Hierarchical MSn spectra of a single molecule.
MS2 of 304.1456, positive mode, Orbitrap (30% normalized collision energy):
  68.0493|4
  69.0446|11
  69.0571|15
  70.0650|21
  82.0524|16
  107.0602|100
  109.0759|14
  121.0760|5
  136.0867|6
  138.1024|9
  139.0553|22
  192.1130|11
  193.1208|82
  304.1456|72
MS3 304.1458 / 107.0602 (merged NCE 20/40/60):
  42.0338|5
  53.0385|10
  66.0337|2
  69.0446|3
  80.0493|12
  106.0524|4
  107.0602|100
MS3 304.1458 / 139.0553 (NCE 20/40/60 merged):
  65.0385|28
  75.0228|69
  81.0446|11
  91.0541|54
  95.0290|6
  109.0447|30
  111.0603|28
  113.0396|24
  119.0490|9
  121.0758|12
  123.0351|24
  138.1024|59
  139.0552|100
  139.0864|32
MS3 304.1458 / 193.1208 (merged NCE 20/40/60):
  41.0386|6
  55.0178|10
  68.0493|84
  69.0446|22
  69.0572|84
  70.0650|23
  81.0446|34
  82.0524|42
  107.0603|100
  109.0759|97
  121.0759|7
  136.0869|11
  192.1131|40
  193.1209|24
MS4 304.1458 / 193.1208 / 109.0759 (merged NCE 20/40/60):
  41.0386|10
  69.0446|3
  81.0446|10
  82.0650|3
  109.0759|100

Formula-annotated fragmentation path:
C16H19FN3O2+, minus C10H12FNO2 gives C6H7N2+
C16H19FN3O2+, minus C8H11N3O gives C8H8FO+
C16H19FN3O2+, minus C6H4FO gives C10H15N3O+, minus C4H6NO gives C6H9N2+
Adduct: [M+H]+
Formula: C16H18FN3O2
Smiles: CC(Oc1ccccc1F)C(=O)N1CC(Cn2ccnc2)C1
